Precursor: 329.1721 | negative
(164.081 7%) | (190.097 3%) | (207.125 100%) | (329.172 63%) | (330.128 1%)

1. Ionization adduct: [M-H]-
2. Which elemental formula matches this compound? C16H22N6O2
3. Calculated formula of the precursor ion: C16H21N6O2-
4. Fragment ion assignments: 207.125 C10H15N4O-; 190.097 C10H12N3O-
5. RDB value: 9
6. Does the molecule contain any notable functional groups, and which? amide; pyrrolidine; pyrazole; pyrimidine
7. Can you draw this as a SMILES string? Cc1ccn(CC(=O)N2CCC(c3cc(O)nc(N(C)C)n3)C2)n1
8. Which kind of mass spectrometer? Bruker timsTOF Pro 2
9. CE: 20/40/60 eV combined
10. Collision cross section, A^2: 196.9
